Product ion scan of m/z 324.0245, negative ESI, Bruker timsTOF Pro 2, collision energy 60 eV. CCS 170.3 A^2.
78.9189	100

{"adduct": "[M-H]-", "formula": "C14H16BrNO3", "fragments": "78.9189 Br-", "groups": "carboxylic acid, amide, benzene ring, aryl bromide", "smiles": "c1cc(C(=O)N(CC(=O)O)CC2CC2)c(Br)cc1C"}
